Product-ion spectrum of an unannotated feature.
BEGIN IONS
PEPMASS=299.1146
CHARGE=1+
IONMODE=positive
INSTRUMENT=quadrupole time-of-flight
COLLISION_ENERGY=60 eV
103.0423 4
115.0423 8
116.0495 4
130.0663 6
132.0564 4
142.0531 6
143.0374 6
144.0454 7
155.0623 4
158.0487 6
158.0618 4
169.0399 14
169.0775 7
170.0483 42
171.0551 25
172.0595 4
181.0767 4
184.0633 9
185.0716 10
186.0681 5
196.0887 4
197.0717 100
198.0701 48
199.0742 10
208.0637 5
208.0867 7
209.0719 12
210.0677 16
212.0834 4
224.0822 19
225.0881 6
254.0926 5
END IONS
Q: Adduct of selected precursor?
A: [M+H]+
Q: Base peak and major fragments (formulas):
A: 224.0822 C13H10N3O+, 210.0677 C12H8N3O+, 197.0717 C12H9N2O+, 171.0551 C10H7N2O+, 170.0483 C10H6N2O+
Q: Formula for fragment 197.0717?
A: C12H9N2O+
Q: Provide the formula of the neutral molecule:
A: C15H14N4O3
Q: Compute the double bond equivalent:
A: 11
Q: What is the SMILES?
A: O1CCN(c2ncnc3c2oc2ccccc23)C(C(N)=O)C1
Q: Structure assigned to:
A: 4-{8-oxa-3,5-diazatricyclo[7.4.0.0,2,7]trideca-1(9),2(7),3,5,10,12-hexaen-6-yl}morpholine-3-carboxamide
